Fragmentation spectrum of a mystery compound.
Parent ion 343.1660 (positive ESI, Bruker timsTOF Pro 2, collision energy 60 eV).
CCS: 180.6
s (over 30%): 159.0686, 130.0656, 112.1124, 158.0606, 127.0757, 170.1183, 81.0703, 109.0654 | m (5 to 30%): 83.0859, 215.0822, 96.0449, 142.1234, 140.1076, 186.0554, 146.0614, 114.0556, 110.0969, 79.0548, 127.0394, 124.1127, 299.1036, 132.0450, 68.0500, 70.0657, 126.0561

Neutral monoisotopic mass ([M+H]+): 343.1660 - 1.0073 = 342.1587 Da
Only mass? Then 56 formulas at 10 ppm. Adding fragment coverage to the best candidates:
C19H22N2O4 +2.2 ppm, 100%
C13H23N6O3P +5.3 ppm, 94%
C12H19FN8O3 +6.7 ppm, 94%
Fragment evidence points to C19H22N2O4; deviation +2.2 ppm, 10 rings plus double bonds.
Product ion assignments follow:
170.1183 C9H16NO2+, loss of C10H7NO2
159.0686 C10H9NO+, loss of C9H14NO3
158.0606 C10H8NO+, loss of C9H15NO3
130.0656 C9H8N+, loss of C10H15NO4
127.0757 C7H11O2+, loss of C12H12N2O2
112.1124 C7H14N+, loss of C12H9NO4
109.0654 C7H9O+, loss of C12H14N2O3
83.0859 C6H11+, loss of C13H12N2O4
81.0703 C6H9+, loss of C13H14N2O4
Rough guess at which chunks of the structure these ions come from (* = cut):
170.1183 *C(=O)N1CCC(C(*)=O)(C(C)C)C1
159.0686 *Cn1ccc(=O)c2ccccc21
158.0606 *Cn1ccc(=O)c2ccccc21
112.1124 *N1CCC(*)(C(C)C)C1
So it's CC(C)C1(C(=O)O)CCN(C(=O)Cn2ccc(=O)c3ccccc32)C1, which fits C19H22N2O4.
